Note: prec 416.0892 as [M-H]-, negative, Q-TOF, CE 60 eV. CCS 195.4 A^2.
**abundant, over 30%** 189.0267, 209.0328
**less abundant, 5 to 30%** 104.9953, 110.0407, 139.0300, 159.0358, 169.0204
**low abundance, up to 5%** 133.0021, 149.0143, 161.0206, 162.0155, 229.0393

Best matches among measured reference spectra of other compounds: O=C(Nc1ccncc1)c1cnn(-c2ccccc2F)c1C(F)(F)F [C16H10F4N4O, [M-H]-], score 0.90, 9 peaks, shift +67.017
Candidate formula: C18H11F4N7O
Annotate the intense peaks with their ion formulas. 209.0328 C10H4F3N2-; 189.0267 C10H3F2N2-; 139.0300 C9H3N2-
What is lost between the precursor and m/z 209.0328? C8H6FN5O
Putative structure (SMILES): c1(NC(=O)c2cnn(-c3ccccc3F)c2C(F)(F)F)ccc(-n2nccn2)nc1
